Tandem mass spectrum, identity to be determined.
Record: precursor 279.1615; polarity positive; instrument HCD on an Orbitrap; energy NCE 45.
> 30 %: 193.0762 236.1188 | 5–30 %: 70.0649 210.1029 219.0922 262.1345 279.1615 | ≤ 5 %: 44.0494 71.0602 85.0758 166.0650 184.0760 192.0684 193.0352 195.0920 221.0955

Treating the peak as [M+H]+ leaves a neutral of 279.1615 - 1.0073 = 278.1542 Da.
Accurate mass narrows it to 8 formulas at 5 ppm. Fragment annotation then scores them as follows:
C14H19FN4O -0.2 ppm, 15%
C16H23ClN2 -2.7 ppm, 12%
C17H18N4 +3.9 ppm, 99%
C11H20F2N4O2 -4.3 ppm, 12%
C9H19F5N4 +4.4 ppm, 81%
C17H18N4 accounts for m/z 210.1029 as C13H12N3+, something the runner-up C9H19F5N4 cannot do.
Going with C17H18N4 here - most fragments fit it, +3.9 ppm off, RDBE 11.
Formulas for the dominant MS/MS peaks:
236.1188 C15H14N3+, loss of C2H5N
219.0922 C15H11N2+, loss of C2H8N2
210.1029 C13H12N3+, loss of C4H7N
193.0762 C13H9N2+, loss of C4H10N2
70.0649 C4H8N+, loss of C13H11N3
Proposed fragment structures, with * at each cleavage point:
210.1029 *N(*)C1=Nc2ccccc2Nc2ccccc21
193.0762 *C1=Nc2ccccc2Nc2ccccc21
70.0649 *CCNCC*
Top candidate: DREADD agonist 21, C17H18N4, SMILES c1ccc2c(c1)N=C(N1CCNCC1)c1ccccc1N2
